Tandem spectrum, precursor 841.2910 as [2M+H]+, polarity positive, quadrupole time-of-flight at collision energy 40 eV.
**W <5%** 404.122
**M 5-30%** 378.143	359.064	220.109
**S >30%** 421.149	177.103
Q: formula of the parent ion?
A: C40H39F6N8O6+
Q: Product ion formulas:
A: 404.122 C20H17F3N3O3+
Q: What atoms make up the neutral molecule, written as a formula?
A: C20H19F3N4O3
Q: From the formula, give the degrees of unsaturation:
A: 12
Q: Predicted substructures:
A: amide, urea, benzene ring, indole, trifluoromethyl
Q: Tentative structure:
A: O=C(NCc1cccc(NC(=O)N(C)C)c1)c1cc2c(OC(F)(F)F)cccc2[nH]1
